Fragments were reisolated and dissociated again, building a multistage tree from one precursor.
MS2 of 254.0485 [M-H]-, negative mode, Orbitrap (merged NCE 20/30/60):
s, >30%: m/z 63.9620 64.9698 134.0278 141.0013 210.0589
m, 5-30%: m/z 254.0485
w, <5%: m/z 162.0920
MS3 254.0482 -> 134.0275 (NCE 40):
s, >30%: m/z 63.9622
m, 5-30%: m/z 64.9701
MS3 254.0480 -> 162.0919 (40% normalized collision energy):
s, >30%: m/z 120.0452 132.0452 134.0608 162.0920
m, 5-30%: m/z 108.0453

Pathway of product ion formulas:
C11H12NO4S- -(C7H4O2)-> C4H8NO2S-
What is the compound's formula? C11H13NO4S
SMILES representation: O=C(O)c1cccc(S(=O)(=O)N2CCCC2)c1
